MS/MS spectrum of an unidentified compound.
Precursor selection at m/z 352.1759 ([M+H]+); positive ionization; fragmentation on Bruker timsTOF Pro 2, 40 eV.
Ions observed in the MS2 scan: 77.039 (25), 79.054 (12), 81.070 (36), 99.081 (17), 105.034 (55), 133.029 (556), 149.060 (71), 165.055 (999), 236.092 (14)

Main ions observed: 165.055 C9H9O3+; 149.060 C9H9O2+; 133.029 C8H5O2+; 105.034 C7H5O+; 81.070 C6H9+
Calculated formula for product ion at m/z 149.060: C9H9O2+
Q: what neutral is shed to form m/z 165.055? C9H17NO3
Diagnostic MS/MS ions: 105.034 = benzoyl; 77.039 = phenyl
Best-fit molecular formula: C18H25NO6
Structure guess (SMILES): C1CCC(COC(C)C(=O)NCc2ccc(OC)c(C(=O)O)c2)OC1
